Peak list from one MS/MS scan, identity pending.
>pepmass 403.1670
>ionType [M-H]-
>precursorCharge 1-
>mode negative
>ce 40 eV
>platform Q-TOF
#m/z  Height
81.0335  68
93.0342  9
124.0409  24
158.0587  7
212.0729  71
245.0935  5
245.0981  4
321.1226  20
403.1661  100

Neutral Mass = 404.1736
Precursor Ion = C24H23N2O4-
Formula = C24H24N2O4
Smiles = C1CC(NC(=O)c2ccoc2C)CCN1C(=O)c1ccc(Oc2ccccc2)cc1
